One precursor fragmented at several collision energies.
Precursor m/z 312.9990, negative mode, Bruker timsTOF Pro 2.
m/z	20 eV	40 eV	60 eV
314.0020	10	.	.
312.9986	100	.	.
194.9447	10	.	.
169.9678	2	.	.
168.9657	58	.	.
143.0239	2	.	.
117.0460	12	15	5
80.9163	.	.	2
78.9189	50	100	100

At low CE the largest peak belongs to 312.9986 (C15H10BrN2O-); by high CE, 78.9189 (Br-) is largest.
Precursor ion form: [M-H]-. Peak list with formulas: 168.9657 C7H6Br-; 117.0460 C7H5N2-; 78.9189 Br-. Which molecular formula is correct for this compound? C15H11BrN2O. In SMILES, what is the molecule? N#Cc1ccc(NC(=O)Cc2ccc(Br)cc2)cc1.
